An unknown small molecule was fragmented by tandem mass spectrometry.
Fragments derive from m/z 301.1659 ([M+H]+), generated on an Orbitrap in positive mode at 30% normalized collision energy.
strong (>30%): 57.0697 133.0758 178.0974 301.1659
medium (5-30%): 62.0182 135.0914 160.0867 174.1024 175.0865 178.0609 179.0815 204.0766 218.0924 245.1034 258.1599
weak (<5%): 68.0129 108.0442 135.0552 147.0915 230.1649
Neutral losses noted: C4H8 (butene) to 245.1034. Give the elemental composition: C16H20N4O2. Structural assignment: Cc1cc(C(=O)Nc2cc(C(C)(C)C)no2)nc(C2CC2)n1.
